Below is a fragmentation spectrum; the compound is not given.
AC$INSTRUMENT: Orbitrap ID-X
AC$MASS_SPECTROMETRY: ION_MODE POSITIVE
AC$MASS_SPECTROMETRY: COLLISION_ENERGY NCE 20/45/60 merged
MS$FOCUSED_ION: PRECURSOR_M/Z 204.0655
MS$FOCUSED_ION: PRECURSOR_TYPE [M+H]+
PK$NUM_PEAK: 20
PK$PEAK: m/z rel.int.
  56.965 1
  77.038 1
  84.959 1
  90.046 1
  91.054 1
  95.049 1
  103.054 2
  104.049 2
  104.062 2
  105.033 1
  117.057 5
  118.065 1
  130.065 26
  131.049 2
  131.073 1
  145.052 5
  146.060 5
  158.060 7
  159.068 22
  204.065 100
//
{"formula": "C11H9NO3", "class": "Quinolines and derivatives", "smiles": "n1(CC(=O)O)ccc(=O)c2ccccc21"}
